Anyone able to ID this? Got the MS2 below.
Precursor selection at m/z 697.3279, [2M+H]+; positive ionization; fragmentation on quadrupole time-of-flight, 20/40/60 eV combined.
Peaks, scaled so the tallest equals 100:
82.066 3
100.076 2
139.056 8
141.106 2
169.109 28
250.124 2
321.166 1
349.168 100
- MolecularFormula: C17H21FN4O3
- Functional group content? amide, alcohol, methoxy, benzene ring, pyrrolidine, aryl fluoride
- Give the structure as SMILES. C(Cc1ccc(OC)c(F)c1)C(=O)N1CCC(O)(Cn2ccnn2)C1
